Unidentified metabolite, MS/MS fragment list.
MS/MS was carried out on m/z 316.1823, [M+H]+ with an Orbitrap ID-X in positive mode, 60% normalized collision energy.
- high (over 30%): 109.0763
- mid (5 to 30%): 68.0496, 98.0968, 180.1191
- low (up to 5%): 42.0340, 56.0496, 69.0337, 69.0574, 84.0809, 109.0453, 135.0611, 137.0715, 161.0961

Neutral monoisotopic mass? 315.1747
Which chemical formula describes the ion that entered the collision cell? C18H23FN3O+
Neutral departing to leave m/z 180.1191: C7H8N2O
Notable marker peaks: 109.0453 = fluorobenzyl; 84.0809 = tetrahydropyridinium (piperidine type)
Neutral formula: C18H22FN3O
Identify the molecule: 2-(3,5-dimethyl-1H-pyrazol-4-yl)-1-[4-(2-fluorophenyl)piperidin-1-yl]ethan-1-one
Identify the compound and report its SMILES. Cc1n[nH]c(C)c1CC(=O)N1CCC(c2ccccc2F)CC1
